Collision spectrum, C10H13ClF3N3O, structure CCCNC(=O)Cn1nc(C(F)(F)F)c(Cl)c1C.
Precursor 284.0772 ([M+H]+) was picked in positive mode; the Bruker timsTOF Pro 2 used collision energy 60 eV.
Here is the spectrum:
Big peaks, >30%: [68.995 85.979 101.020 108.965 113.020 141.026 147.012]
Mid-size peaks, 5-30%: [105.986 114.015 114.028 127.006 128.972 177.002 197.009]
CCS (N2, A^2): 158.3
